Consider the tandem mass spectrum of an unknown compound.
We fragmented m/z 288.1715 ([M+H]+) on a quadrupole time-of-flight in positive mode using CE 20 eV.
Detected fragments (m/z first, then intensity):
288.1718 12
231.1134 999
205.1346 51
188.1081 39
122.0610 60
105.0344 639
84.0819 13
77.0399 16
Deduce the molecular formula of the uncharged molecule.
C16H21N3O2
Give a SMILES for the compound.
O=C(NC1CCN(C(=O)NC2CC2)CC1)c1ccccc1
